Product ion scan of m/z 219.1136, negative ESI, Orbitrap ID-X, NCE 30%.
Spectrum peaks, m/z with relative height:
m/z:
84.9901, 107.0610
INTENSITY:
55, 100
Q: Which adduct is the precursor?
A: [M-H]-
Q: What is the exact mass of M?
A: 220.1212
Q: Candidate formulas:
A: C12H16N2O2 (-1.4 ppm), C7H17ClN6 (+2.5 ppm)
Q: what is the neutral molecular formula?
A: C12H16N2O2
Q: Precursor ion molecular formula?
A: C12H15N2O2-
Q: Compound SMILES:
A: CN(c1cc(C(=O)O)ccn1)C1CCCC1
Q: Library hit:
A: 2-[cyclopentyl(methyl)amino]pyridine-4-carboxylic acid
